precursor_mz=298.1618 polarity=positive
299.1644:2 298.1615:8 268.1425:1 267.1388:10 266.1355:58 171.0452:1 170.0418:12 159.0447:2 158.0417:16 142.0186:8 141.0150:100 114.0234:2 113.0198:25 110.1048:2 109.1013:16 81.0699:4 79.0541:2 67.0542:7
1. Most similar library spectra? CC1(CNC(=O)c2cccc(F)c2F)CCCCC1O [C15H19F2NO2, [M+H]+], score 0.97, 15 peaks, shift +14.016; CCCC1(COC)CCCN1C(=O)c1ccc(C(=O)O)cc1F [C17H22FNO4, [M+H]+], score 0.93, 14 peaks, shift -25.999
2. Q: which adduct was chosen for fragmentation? [M+H]+
3. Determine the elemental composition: C16H21F2NO2
4. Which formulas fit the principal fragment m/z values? 266.1355 C15H18F2NO+; 141.0150 C7H3F2O+; 113.0198 C6H3F2+
5. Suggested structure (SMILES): C1CCCC1(CCOC)CNC(=O)c1cc(F)ccc1F
6. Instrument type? Bruker timsTOF Pro 2
7. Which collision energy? stepped 20/40/60 eV
8. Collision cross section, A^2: 165.1
